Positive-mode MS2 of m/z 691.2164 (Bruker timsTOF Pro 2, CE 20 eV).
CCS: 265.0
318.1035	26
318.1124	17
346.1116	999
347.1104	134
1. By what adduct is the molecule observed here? [2M+H]+
2. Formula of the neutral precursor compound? C16H13F2N5O2
3. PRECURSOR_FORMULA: C32H27F4N10O4+
4. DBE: 12
